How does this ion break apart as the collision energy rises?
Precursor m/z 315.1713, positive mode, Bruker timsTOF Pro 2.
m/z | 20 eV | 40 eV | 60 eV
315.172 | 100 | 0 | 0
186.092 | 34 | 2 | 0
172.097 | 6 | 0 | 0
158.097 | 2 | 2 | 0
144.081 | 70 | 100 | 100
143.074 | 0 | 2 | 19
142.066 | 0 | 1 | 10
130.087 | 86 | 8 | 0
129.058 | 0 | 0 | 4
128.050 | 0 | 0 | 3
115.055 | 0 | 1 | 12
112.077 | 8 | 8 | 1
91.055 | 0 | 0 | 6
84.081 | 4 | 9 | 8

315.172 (C18H23N2O3+) is most intense at low collision energy but is overtaken by 144.081 (C10H10N+) at high collision energy.
Fragmented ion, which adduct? [M+H]+
Exercise: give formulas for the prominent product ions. 186.092 C12H12NO+, 144.081 C10H10N+, 143.074 C10H9N+, 130.087 C6H12NO2+, 115.055 C9H7+
Empirical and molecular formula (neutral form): C18H22N2O3
Suggested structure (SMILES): Cc1cccc2c(CCC(=O)N3CCC(C)(C(=O)O)C3)c[nH]c12
